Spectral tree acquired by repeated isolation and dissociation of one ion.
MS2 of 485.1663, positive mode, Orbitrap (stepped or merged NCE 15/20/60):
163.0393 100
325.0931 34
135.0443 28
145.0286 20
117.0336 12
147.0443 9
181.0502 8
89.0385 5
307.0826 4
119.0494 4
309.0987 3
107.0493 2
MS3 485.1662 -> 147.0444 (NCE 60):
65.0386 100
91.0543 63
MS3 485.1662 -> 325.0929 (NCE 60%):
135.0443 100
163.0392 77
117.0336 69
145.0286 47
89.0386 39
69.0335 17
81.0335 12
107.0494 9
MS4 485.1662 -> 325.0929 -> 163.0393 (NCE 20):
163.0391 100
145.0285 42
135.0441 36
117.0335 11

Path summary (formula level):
C22H29O12+ -(C13H22O10)-> C9H7O2+
C22H29O12+ -(C7H12O4)-> C15H17O8+ -(C6H10O5)-> C9H7O3+
Ion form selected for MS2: [M+H]+
Which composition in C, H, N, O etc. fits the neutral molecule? C22H28O12
Enter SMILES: C(=Cc1ccc(O)c(O)c1)C(=O)OCC1OC(OCC(C)C2(O)COC(=O)C2)C(O)C(O)C1O
